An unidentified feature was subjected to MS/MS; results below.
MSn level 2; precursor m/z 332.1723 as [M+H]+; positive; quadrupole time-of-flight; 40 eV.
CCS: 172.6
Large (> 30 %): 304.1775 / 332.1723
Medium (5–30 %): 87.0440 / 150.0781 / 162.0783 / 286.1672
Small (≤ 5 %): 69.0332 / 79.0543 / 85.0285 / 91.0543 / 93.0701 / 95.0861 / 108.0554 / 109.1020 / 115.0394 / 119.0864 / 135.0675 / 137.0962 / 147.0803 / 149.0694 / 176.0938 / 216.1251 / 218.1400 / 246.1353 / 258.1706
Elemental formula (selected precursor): C16H22N5O3+. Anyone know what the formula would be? C16H21N5O3. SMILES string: Cc1cc(N2CCC(C3CCC(C(=O)O)O3)CC2)n2ncnc2n1.
